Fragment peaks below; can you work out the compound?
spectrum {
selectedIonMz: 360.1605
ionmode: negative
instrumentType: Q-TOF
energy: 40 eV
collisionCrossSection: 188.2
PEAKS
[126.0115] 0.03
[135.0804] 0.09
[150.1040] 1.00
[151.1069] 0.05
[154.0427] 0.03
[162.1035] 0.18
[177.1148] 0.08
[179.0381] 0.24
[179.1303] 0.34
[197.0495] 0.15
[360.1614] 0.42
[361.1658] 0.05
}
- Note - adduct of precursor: [M-H]-
- Monoisotopic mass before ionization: 361.1669
- For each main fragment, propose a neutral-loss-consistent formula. 179.1303 C9H15N4-; 179.0381 C9H8ClN2-; 150.1040 C8H12N3-
- Formula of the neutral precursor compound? C18H24ClN5O
- Please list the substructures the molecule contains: amide; aniline nitrogen; benzene ring; piperidine; aryl chloride
- Structure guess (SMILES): C(C)c1nc(C2CCN(C(=O)c3cc(Cl)ccc3NCC)CC2)n[nH]1
